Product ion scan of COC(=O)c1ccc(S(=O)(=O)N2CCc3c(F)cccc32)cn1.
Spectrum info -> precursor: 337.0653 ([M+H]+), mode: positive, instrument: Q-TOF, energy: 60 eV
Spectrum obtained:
strong: 136.0566 [C8H7FN+] 109.0458 [C7H6F+] 105.0218 78.0350 77.0269 | medium: 212.0751 211.0678 197.0521 186.0668 185.0645 172.0565 141.9967 135.0486 116.0502 83.0299 76.0191
